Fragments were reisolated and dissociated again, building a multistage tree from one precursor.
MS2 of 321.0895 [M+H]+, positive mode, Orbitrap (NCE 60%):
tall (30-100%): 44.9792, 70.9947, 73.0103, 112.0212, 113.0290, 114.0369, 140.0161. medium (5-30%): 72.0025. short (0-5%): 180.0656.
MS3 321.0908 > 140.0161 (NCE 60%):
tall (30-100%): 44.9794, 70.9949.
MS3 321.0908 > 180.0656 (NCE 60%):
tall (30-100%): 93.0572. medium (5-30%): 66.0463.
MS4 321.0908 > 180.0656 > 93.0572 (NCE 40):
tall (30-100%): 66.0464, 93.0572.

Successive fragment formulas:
C15H17N2O4S+ -(C9H11NO3)-> C6H6NOS+
C15H17N2O4S+ -(C6H7NOS)-> C9H10NO3+ -(C3H3O3)-> C6H7N+
- Suggest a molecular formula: C15H16N2O4S
- In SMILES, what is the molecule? Cc1nc(C)c(C(=O)Nc2ccc(OCC(=O)O)cc2C)s1
